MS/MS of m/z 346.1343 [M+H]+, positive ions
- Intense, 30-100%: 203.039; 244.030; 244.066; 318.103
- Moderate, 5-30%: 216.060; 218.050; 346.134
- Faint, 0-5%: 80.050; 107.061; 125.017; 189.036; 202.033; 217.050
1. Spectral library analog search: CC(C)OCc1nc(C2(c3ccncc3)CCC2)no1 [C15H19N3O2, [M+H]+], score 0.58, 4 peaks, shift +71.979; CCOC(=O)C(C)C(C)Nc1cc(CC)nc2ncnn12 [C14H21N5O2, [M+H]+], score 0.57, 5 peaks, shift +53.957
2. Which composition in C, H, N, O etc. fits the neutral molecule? C16H19N5O2S
3. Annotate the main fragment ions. 318.103 C14H16N5O2S+; 244.066 C11H10N5S+; 218.050 C9H8N5S+; 203.039 C9H7N4S+
4. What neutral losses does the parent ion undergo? C2H4 (ethylene) to 318.103
5. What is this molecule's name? ethyl 2-methyl-3-{[3-(thiophen-3-yl)-[1,2,4]triazolo[4,3-b]pyridazin-6-yl]amino}butanoate
6. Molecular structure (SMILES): CCOC(=O)C(C)C(C)Nc1ccc2nnc(-c3ccsc3)n2n1
7. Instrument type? Bruker timsTOF Pro 2
8. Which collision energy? 40 eV
